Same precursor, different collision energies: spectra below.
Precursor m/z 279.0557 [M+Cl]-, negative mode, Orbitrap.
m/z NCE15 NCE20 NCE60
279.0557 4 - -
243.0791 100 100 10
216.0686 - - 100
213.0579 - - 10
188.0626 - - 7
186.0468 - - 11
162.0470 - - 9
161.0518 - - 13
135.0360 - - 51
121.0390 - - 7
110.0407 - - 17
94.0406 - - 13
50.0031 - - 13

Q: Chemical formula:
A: C11H9FN6
Q: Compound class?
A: Pyrazolo3,4-dpyrimidines
Q: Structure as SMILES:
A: Nc1ncnc2n[nH]c(Nc3ccc(F)cc3)c12
